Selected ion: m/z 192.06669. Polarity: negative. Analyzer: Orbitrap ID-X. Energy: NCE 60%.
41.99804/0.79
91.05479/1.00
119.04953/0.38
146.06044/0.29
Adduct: [M-H]-
Formula: C10H11NO3
Diagnostic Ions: 41.99804 = cyanate
Class: Carboxylic acids and derivatives
Groups: carboxylic acid, amide, benzene ring
Smiles: Cc1ccc(C(=O)NCC(=O)O)cc1
Name: 4-Methylhippuric acid
